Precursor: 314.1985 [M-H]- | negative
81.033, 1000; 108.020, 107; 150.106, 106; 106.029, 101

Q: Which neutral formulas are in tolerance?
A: C17H25N5O (-0.4 ppm), C9H27ClFN9 (-1.3 ppm), C9H26FN7O4 (+8.7 ppm); 11 CHNOPSFCl formulas within 10 ppm
Q: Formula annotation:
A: C17H25N5O
Q: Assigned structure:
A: CC(C1CC1)n1cc(NC(=O)NCC2CCC(C#N)CC2)cn1
Q: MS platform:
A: Bruker timsTOF Pro 2
Q: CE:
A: 40 eV
Q: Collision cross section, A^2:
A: 189.7
